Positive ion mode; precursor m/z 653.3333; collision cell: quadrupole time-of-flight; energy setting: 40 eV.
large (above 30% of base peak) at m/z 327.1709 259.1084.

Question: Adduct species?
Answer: [2M+H]+
Question: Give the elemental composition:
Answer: C19H22N2O3
Question: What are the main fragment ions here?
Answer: 327.1709 C19H23N2O3+, 259.1084 C14H15N2O3+
Question: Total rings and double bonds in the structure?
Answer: 10
Question: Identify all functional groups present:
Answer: amide; benzene ring; pyridine
Question: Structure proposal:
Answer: Cc1c(NC(=O)c2ccn(C)c(=O)c2)cccc1OC1CCCC1
